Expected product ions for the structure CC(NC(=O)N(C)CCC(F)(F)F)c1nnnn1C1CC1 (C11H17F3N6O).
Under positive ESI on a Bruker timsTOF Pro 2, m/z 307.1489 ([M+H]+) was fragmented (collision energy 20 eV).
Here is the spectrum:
30-100% at m/z 128.0688 [C4H9F3N+]	180.0887 [C7H10N5O+].
5-30% at m/z 113.0462	137.0728	154.0484 [C5H7F3NO+]	197.0900 [C7H12F3N2O+].
0-5% at m/z 90.0351	307.1491 [C11H18F3N6O+].
CCS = 163.7
